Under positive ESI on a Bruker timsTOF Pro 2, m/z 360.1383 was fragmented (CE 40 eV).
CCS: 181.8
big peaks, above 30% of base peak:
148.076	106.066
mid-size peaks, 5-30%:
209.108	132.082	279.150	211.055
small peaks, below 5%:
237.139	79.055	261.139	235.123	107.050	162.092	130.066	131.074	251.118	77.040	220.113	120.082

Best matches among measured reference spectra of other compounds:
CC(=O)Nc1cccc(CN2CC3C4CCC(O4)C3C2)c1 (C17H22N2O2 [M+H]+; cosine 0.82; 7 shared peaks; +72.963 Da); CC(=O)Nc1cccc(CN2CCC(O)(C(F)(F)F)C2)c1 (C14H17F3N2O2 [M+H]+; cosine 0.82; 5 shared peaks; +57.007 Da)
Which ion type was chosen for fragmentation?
[M+H]+
Formula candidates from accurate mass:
C16H15F2N7O (+1.1 ppm), C18H21N3O3S (+1.8 ppm), C14H20F2N5O2P (-3.5 ppm); 80 CHNOPSFCl formulas within 10 ppm
Which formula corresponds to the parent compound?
C18H21N3O3S
Parent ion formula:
C18H22N3O3S+
Double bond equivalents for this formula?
10
Give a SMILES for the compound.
CC(=O)Nc1cccc(CN2CCCc3ccc(S(N)(=O)=O)cc32)c1
